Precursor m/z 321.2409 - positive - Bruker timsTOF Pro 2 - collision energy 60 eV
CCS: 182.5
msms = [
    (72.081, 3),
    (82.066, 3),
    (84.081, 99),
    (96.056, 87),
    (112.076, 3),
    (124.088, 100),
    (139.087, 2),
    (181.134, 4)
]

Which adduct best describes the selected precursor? [M+H]+. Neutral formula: C16H28N6O. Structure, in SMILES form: CCn1nc(C)c(CNC(=O)N2CCCC2CN2CCCC2)n1.
